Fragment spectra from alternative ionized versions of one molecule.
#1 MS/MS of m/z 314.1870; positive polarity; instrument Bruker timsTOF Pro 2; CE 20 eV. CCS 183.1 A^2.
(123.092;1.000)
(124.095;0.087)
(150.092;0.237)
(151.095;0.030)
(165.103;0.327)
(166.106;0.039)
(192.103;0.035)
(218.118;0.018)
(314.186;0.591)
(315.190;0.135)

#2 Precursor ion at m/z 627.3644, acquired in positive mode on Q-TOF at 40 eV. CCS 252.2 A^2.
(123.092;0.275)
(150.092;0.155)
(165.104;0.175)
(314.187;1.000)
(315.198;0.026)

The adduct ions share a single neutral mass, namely 313.1797 from 314.1870 as [M+H]+, 313.1786 from 627.3644 as [2M+H]+.
Q: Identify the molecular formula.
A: C18H23N3O2
Q: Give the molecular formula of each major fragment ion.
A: from the [2M+H]+ precursor, 314.187 C18H24N3O2+; 165.104 C9H13N2O+; 150.092 C9H12NO+; 123.092 C7H11N2+
Q: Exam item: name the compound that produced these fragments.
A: 3-(3,5-dimethyl-1H-pyrazol-4-yl)-1-(5-methoxy-2,3-dihydro-1H-indol-1-yl)butan-1-one
Q: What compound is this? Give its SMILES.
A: c1cc(OC)cc2c1N(C(=O)CC(C)c1c(C)n[nH]c1C)CC2
